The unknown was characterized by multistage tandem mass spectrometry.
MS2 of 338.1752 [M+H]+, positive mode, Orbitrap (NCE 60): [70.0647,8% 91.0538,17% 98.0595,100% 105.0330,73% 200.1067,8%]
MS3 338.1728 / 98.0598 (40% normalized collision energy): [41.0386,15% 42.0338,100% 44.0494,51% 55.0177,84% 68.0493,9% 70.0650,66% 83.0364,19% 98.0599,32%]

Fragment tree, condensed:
C21H24NO3+, minus C16H16O2 gives C5H8NO+
Question: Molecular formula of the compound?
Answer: C21H23NO3
Question: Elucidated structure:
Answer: OC1CC(CC(=O)c2ccccc2)N(C)C1CC(=O)c1ccccc1
